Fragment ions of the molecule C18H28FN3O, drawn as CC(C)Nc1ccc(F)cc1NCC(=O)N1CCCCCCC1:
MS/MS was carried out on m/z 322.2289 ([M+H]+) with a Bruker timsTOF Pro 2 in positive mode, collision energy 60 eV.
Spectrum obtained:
65.039;2% 92.050;23% 95.030;11% [C6H4F+] 98.041;3% 110.041;5% [C6H5FN+] 111.049;17% [C6H6FN+] 112.056;100% [C6H7FN+] 114.129;7% [C7H16N+] 122.041;4% [C7H5FN+] 124.056;3% [C7H7FN+] 125.051;5% [C6H6FN2+] 125.064;3% [C7H8FN+] 126.059;7% [C6H7FN2+] 137.052;36% [C7H6FN2+] 139.067;48% [C7H8FN2+] 150.059;2% [C8H7FN2+] 151.067;17% [C8H8FN2+] 153.083;13% [C8H10FN2+].
